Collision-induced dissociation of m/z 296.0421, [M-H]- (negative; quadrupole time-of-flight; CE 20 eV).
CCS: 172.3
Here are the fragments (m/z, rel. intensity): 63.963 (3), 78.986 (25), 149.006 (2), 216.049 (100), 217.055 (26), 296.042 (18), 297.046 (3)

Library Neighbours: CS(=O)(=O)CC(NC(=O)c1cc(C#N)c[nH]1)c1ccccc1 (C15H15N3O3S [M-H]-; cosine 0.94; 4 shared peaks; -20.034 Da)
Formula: C13H15NO3S2
Fragments: 216.049 C12H10NOS-, 78.986 CH3O2S-
Smiles: CC(C)(c1nc(-c2ccc(O)cc2)cs1)S(C)(=O)=O
